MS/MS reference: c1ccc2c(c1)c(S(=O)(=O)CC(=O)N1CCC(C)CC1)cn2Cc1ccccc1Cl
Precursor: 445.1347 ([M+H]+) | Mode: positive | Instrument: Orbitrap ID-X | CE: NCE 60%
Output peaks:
(125.0151 999)
(206.0964 429)
(241.0653 214)
(100.1120 212)
(98.0963 116)
(126.0912 108)
(254.0729 70)
(112.1120 53)
(240.0573 42)
(55.0542 36)
(83.0854 28)
(130.0650 24)
